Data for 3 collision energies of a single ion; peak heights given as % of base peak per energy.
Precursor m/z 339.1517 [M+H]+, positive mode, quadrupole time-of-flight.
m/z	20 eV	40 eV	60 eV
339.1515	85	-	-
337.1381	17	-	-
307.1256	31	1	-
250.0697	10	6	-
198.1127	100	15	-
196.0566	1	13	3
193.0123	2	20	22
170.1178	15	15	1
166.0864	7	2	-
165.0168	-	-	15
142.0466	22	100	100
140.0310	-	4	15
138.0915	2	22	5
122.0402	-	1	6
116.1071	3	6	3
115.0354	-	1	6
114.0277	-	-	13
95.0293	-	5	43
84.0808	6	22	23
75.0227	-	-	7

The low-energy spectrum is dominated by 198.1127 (C10H16NO3+), the high-energy spectrum by 142.0466 (C7H6F2N+).
Q: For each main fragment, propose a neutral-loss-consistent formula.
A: 307.1256 C16H17F2N2O2+; 198.1127 C10H16NO3+; 196.0566 C10H8F2NO+; 170.1178 C9H16NO2+; 165.0168 C9H3F2O+; 142.0466 C7H6F2N+; 140.0310 C7H4F2N+; 138.0915 C8H12NO+
Q: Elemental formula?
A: C17H20F2N2O3
Q: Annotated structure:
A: COC1CCN(C(=O)C2CC(=O)N(c3ccc(F)cc3F)C2)CC1
